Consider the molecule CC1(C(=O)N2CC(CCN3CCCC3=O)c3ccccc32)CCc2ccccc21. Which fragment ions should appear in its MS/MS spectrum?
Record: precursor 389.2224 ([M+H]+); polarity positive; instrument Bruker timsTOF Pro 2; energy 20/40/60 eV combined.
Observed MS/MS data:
high, > 30 %: 131.086 [C10H11+], 231.150 [C14H19N2O+]
mid, 5–30 %: 91.055 [C7H7+], 146.097 [C10H12N+], 389.224 [C25H29N2O2+]
low, ≤ 5 %: 98.061 [C5H8NO+], 118.066 [C8H8N+], 213.140 [C14H17N2+]
Collision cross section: 187.0
